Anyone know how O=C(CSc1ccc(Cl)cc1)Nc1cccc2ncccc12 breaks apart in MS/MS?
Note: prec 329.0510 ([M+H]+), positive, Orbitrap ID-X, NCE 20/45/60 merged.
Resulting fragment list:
143.073 9
144.068 5 C9H8N2+
145.076 4 C9H9N2+
157.076 7 C10H9N2+
185.071 98 C11H9N2O+
329.051 100 C17H14ClN2OS+
